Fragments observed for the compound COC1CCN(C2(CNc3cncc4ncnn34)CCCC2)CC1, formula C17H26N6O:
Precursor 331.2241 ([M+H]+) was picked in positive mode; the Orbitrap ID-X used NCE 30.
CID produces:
56.0495 0.028 | 81.0699 0.289 |
84.0808 0.466 | 116.1071 1.000 |
136.0620 0.759 | 196.1700 0.122 |
216.1250 0.306 | 331.2250 0.070
